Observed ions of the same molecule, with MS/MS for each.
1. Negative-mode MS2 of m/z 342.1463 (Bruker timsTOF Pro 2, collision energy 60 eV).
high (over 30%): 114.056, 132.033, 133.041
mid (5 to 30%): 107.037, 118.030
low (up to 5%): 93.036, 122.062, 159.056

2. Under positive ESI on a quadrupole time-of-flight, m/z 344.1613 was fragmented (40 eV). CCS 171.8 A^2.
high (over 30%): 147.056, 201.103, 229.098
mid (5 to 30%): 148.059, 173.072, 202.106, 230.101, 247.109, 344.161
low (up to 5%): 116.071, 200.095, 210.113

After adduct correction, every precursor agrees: 343.1536 from 342.1463 as [M-H]-; 343.1540 from 344.1613 as [M+H]+.
- Neutral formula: C18H21N3O4
- Assign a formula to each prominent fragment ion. from the [M-H]- precursor, 133.041 C7H5N2O-, 132.033 C7H4N2O-, 118.030 C7H4NO-, 114.056 C5H8NO2-, 93.036 C6H5O-
- Resolved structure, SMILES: O=C(O)C1CCCN1C(=O)C1CCN(c2nc3ccccc3o2)CC1
